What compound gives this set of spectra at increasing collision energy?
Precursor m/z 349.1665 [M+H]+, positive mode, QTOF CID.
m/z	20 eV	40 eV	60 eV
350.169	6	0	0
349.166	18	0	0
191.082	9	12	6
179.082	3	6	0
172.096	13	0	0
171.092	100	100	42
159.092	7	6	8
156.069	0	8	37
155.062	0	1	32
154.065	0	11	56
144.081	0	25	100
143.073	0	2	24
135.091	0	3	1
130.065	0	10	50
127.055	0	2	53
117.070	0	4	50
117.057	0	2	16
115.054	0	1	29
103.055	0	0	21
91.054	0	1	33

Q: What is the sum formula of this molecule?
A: C20H20N4O2
Q: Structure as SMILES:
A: Cc1cccc(-c2[nH]ncc2CNc2ccc(N3CCOC3=O)cc2)c1
Q: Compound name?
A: 3-[4-({[5-(3-methylphenyl)-1H-pyrazol-4-yl]methyl}amino)phenyl]-1,3-oxazolidin-2-one
